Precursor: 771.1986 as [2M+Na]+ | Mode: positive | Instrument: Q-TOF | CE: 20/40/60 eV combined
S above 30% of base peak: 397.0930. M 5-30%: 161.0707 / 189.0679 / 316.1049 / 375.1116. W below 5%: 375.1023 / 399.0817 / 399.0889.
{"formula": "C17H18N4O4S", "groups": "amide, sulfonamide, benzene ring, imidazole", "smiles": "c1cccc2c1n(C)c(=O)n2CC(=O)Nc1ccc(CS(N)(=O)=O)cc1"}
